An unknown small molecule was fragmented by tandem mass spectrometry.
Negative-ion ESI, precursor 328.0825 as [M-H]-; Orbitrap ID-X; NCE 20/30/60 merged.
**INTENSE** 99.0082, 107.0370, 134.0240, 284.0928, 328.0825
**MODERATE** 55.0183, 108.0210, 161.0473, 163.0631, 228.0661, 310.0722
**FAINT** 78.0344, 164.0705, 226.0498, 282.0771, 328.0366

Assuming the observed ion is [M-H]-, M is 328.0825 + 1.0073 = 329.0898 Da.
Got 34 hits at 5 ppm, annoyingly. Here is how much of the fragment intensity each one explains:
C17H15NO6 -0.5 ppm, 99%
C12H16ClN5O4 +2.1 ppm, 100%
C10H15N7O4S -2.6 ppm, 99%
Equal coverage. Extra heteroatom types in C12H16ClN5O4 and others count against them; C17H15NO6 stands (-0.5 ppm, RDBE 11).
MS2 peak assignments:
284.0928 C16H14NO4-, loss of carbon dioxide (CO2)
228.0661 C13H10NO3-, loss of C4H4O3
134.0240 C7H4NO2-, loss of C10H10O4
107.0370 C6H5NO-, loss of C11H9O5
99.0082 C4H3O3-, loss of C13H11NO3
Give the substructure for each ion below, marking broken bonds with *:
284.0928 *CCC(=O)Nc1ccc(Oc2ccc3c(c2)OCO3)cc1
228.0661 *Nc1ccc(Oc2ccc3c(c2)OCO3)cc1
134.0240 *Oc1ccc(NC(*)=O)cc1
107.0370 *Nc1ccc(O*)cc1
Verdict: O=C(O)CCC(=O)Nc1ccc(Oc2ccc3c(c2)OCO3)cc1 (formula C17H15NO6).
